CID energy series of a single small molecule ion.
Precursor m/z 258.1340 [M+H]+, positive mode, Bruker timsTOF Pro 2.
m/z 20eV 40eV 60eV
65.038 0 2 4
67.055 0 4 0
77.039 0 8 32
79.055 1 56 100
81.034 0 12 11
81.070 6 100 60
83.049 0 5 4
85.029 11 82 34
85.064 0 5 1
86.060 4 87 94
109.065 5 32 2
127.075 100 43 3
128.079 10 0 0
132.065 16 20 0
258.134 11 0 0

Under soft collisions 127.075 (C7H11O2+) leads; under hard collisions 79.055 (C6H7+) leads.
Fragments	132.065 C5H10NO3+; 127.075 C7H11O2+; 109.065 C7H9O+; 86.060 C4H8NO+; 85.029 C4H5O2+; 81.070 C6H9+; 81.034 C5H5O+; 79.055 C6H7+
Formula	C12H19NO5
Smiles	O=C(O)C1COCCN1C(=O)CCC1CCCO1
